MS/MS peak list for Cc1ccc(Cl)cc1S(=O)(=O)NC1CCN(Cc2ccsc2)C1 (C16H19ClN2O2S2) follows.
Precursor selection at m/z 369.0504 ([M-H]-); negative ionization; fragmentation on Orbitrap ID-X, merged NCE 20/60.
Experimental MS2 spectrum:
63.962 <23> O2S-
64.970 <15> HO2S-
125.015 <11>
140.027 <4>
188.977 <28>
203.988 <5> C7H7ClNO2S-
369.050 <100> C16H18ClN2O2S2-
